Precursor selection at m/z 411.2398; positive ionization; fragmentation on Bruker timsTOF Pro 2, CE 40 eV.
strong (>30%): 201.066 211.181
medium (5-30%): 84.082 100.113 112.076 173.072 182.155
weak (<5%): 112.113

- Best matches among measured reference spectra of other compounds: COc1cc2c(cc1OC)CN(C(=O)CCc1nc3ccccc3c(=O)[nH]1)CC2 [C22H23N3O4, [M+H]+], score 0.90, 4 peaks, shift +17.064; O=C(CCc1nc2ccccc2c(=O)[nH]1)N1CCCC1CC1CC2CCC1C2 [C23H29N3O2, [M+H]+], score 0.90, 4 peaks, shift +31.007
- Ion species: [M+H]+
- Molecular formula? C23H30N4O3
- Assign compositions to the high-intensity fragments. 211.181 C12H23N2O+, 201.066 C11H9N2O2+, 173.072 C10H9N2O+
- Give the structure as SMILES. O=C(CCc1nc2ccccc2c(=O)[nH]1)N1CCC(C(=O)N2CCCCCC2)CC1
- Name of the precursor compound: 2-{3-[4-(azepane-1-carbonyl)piperidin-1-yl]-3-oxopropyl}-3,4-dihydroquinazolin-4-one
